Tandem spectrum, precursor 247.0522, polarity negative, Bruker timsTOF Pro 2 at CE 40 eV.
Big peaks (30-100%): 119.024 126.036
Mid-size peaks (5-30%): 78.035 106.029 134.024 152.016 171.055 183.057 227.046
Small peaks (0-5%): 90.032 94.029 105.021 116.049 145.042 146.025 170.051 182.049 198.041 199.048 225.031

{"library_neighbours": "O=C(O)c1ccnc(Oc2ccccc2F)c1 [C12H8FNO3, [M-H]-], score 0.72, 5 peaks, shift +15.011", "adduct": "[M-H]-", "formula": "C12H9FN2O3", "groups": "amide, phenol, benzene ring, pyridine, aryl fluoride", "smiles": "O=C(Nc1cccc(O)c1F)c1ncccc1O"}
